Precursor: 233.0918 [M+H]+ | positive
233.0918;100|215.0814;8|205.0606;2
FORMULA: C12H12N2O3
PRECURSOR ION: C12H13N2O3+
CLASS: Organoheterocyclic compounds > Diazanaphthalenes > Naphthyridines
NP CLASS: Alkaloids; Nicotinic acid alkaloids
GROUPS: carboxylic acid, pyridine
SMILES: CCn1cc(C(=O)O)c(=O)c2ccc(C)nc21
NAME: nalidixic acid
INSTRUMENT: Orbitrap ID-X
COLLISION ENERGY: NCE 20%
